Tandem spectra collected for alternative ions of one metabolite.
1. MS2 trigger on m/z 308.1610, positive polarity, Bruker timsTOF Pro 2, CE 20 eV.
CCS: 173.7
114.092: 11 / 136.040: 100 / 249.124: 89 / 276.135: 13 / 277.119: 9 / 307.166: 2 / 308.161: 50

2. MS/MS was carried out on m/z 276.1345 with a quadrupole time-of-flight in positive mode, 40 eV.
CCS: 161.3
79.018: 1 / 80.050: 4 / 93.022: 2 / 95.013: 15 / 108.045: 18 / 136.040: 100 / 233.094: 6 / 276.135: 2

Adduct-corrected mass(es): 307.1537 from 308.1610 as [M+H]+; 307.1534 from 276.1345 as [M+H-CH3OH]+.
Which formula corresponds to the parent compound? C15H21N3O4
Which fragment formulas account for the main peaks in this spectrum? from the [M+H]+ precursor, 277.119 C14H17N2O4+; 276.135 C14H18N3O3+; 249.124 C13H17N2O3+; 136.040 C7H6NO2+; 114.092 C6H12NO+
Top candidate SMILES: CNC(=O)C1(COC)CCCN1C(=O)c1ccc(OC)nc1
